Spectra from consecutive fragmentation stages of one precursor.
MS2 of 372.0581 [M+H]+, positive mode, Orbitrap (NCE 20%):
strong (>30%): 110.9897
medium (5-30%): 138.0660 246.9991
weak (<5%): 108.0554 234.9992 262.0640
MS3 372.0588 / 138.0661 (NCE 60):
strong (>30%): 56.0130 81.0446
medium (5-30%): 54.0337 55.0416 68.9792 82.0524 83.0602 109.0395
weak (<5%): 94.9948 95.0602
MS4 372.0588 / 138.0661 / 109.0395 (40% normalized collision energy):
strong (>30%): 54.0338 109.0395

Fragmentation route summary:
C16H14N5O2S2+, minus C10H6N2OS2 gives C6H8N3O+, minus CH3N gives C5H5N2O+
1. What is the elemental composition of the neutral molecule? C16H13N5O2S2
2. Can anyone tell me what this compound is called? 1-METHYL-N-({5-[3-(THIOPHEN-2-YL)-1,2,4-OXADIAZOL-5-YL]THIOPHEN-2-YL}METHYL)-1H-PYRAZOLE-5-CARBOXAMIDE
3. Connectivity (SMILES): Cn1nccc1C(=O)NCc1ccc(-c2nc(-c3cccs3)no2)s1
